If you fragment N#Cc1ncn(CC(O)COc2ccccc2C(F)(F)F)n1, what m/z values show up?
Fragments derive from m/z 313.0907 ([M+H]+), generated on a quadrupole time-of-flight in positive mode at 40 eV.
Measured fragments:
tall (over 30%): 95.0353 [C3H3N4+], 103.0543 [C8H7+], 131.0492 [C9H7O+], 149.0400 | medium (5 to 30%): 77.0390 [C6H5+], 101.0388 [C8H5+], 105.0698 [C8H9+], 109.0452 [C7H6F+], 115.0546 [C9H7+], 121.0284, 127.0354 [C7H5F2+], 133.0462, 143.0308 [C7H5F2O+], 151.0564, 153.0353, 159.0432, 175.0356 | short (up to 5%): 105.0339 [C7H5O+], 123.0603, 169.0474
